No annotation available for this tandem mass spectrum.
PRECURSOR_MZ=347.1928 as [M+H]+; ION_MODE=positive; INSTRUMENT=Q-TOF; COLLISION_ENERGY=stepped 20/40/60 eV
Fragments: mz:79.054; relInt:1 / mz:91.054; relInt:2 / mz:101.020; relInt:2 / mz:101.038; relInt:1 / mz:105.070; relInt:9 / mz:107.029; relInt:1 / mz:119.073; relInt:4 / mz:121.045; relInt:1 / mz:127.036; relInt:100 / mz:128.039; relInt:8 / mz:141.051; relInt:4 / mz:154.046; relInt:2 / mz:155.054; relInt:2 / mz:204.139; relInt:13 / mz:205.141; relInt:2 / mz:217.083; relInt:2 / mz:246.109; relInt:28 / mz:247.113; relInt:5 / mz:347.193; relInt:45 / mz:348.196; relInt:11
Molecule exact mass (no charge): 346.1857
Identify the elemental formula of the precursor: C20H25F2N2O+
Which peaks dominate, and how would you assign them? 246.109 C15H14F2N+, 204.139 C13H18NO+, 127.036 C7H5F2+
Determine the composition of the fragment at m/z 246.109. C15H14F2N+
Mass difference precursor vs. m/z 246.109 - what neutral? C5H11NO
From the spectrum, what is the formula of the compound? C20H24F2N2O
IHD? 9
List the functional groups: alcohol; secondary amine; tertiary amine; benzene ring; piperidine; aryl fluoride
Structure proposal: OC1CCN(Cc2ccc(CNCc3ccc(F)cc3F)cc2)CC1
Name: 1-{[4-({[(2,4-difluorophenyl)methyl]amino}methyl)phenyl]methyl}piperidin-4-ol
